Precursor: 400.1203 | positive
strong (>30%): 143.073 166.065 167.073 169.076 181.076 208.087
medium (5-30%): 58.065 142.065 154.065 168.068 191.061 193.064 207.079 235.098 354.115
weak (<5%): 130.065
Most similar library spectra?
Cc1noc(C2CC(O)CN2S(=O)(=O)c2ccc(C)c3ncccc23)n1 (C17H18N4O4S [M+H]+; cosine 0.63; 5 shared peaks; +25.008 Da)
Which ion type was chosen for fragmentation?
[M+H]+
Identify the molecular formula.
C22H14FN5O2
Major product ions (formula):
354.115 C21H13FN5+; 142.065 C10H8N+; 130.065 C9H8N+
Please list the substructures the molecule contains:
carboxylic acid; benzene ring; pyridine; imidazole; aryl fluoride
Tentative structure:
O=C(O)c1ccc(-c2cnc3ncc(Cc4ccc5ncccc5c4)n3n2)cc1F
MS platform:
Orbitrap ID-X
CE:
NCE 60
